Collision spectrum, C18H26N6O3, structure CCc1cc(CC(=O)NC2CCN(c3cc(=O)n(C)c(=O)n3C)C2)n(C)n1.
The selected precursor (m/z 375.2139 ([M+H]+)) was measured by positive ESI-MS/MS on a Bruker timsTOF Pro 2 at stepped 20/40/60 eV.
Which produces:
strong (>30%): 375.2148 [C18H27N6O3+] 151.0871 [C8H11N2O+]
medium (5-30%): 123.0922 [C7H11N2+] 208.1086 [C10H14N3O2+] 251.1145 [C11H15N4O3+] 137.0714 [C7H9N2O+] 82.0288 [C4H4NO+] 237.1712 [C12H21N4O+]
weak (<5%): 94.0656 [C6H8N+] 194.0929 [C9H12N3O2+] 168.0771 [C7H10N3O2+] 263.1507 225.1348 [C10H17N4O2+] 108.0685 [C6H8N2+] 168.1139 [C8H14N3O+] 87.0918 [C4H11N2+]
CCS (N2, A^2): 181.0
